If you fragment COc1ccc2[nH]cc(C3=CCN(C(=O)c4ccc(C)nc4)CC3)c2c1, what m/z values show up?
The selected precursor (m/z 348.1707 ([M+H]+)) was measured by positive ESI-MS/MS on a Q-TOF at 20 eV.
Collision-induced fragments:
above 30% of base peak: 149.072; 227.119; 348.171
5-30%: 212.108
below 5%: 122.062; 200.108
